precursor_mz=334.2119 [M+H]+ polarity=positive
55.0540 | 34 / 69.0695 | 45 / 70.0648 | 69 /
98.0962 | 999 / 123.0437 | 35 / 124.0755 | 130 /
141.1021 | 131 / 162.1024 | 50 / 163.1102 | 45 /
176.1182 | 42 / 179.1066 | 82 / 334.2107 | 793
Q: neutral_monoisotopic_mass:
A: 333.2052
Q: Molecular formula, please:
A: C18H27N3O3
Q: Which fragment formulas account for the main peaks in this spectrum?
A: 176.1182 C10H14N3+; 141.1021 C7H13N2O+; 124.0755 C7H10NO+; 98.0962 C6H12N+; 70.0648 C4H8N+; 69.0695 C5H9+; 55.0540 C4H7+
Q: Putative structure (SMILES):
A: CCOc1ccc(C=NNC(=O)CN2CCCCC2)cc1OCC
Q: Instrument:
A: Orbitrap ID-X
Q: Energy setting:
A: stepped or merged NCE 20/30/60
